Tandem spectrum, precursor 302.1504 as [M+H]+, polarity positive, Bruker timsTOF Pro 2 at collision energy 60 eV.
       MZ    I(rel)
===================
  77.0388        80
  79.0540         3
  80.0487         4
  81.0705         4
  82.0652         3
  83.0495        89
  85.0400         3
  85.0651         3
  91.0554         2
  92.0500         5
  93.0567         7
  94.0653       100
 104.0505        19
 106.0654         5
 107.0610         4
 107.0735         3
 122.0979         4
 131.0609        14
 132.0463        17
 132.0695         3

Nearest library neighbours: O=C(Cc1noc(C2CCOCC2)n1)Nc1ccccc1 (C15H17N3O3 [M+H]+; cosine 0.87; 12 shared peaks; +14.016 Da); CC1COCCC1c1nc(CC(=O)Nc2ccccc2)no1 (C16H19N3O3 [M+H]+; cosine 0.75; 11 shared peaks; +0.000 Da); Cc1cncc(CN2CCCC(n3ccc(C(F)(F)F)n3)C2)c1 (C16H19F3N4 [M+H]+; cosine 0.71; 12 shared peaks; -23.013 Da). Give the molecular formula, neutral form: C16H19N3O3. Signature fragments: 77.0388 = phenyl. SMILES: c1cccc(NC(=O)Cc2noc(CC3CCOCC3)n2)c1.
